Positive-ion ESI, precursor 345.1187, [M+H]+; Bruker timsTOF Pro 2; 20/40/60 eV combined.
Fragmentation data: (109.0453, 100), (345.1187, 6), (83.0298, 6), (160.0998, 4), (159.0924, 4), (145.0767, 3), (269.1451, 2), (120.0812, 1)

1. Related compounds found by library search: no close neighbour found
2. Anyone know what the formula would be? C17H17FN4OS
3. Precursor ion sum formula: C17H18FN4OS+
4. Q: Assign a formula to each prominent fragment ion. 109.0453 C7H6F+
5. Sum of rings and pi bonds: 11
6. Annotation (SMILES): C(c1ccc(F)cc1)S(=O)Cc1nnnn1-c1c(C)cccc1C
